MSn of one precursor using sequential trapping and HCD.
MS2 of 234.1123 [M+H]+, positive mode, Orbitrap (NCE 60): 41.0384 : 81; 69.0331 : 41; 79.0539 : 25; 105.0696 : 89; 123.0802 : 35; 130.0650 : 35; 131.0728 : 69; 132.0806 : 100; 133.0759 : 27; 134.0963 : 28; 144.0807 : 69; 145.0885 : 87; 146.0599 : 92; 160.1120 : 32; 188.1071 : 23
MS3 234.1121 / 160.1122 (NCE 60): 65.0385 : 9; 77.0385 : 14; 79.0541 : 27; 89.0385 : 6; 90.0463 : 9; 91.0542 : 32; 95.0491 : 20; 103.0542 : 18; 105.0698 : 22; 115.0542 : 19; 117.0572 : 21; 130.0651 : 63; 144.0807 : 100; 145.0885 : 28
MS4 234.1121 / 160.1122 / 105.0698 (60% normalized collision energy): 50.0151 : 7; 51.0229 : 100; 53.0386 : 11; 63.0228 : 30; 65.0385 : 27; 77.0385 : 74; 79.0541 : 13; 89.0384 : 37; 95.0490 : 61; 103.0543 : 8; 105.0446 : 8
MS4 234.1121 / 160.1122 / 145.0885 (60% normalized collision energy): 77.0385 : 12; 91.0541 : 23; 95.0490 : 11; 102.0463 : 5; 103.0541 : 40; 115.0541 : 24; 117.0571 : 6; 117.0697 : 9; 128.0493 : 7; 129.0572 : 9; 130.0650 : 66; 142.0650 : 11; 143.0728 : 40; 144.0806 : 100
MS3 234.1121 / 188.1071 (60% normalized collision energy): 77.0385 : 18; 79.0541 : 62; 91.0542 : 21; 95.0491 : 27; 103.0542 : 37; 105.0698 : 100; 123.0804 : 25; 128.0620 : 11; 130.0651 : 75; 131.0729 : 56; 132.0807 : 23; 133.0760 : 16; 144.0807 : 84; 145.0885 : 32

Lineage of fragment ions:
C13H16NO3+, minus C2H2O3 gives C11H14N+, minus C3H5N gives C8H9+
C13H16NO3+, minus C2H2O3 gives C11H14N+, minus CH3 gives C10H11N+
C13H16NO3+, minus CH2O2 gives C12H14NO+
FORMULA: C13H15NO3
SMILES: O=C1C(C(=O)O)CCN1c1ccc(C)c(C)c1
